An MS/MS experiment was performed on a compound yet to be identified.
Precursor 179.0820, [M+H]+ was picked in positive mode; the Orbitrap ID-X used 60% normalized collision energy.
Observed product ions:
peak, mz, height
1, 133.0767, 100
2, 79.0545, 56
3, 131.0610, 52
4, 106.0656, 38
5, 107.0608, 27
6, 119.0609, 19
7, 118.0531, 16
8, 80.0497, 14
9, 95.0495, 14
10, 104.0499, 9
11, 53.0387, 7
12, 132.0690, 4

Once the [M+H]+ adduct is accounted for, M = 179.0820 - 1.0073 = 178.0747 Da.
Mass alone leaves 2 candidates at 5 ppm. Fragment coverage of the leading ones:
C9H10N2O2 +2.8 ppm, 100%
C6H11FN2O3 -3.6 ppm, 2%
Most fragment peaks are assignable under C9H10N2O2, so it is kept (+2.8 ppm, RDBE 6).
Consistent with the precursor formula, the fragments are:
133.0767 C8H9N2+, loss of formic acid (or H2O + CO) (CH2O2)
132.0690 C8H8N2+, loss of CH3O2
131.0610 C8H7N2+, loss of CH4O2
119.0609 C7H7N2+, loss of C2H4O2
118.0531 C7H6N2+, loss of C2H5O2
107.0608 C6H7N2+, loss of C3H4O2
106.0656 C7H8N+, loss of C2H3NO2
104.0499 C7H6N+, loss of C2H5NO2
53.0387 C4H5+, loss of C5H6N2O2
Here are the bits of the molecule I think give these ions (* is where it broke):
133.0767 *C1CCc2ncncc2C1
132.0690 *C1CCc2ncncc2C1
131.0610 *C1CCc2ncncc2C1
119.0609 *CCc1ncncc1C*
Match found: C9H10N2O2 / O=C(O)C1CCc2ncncc2C1
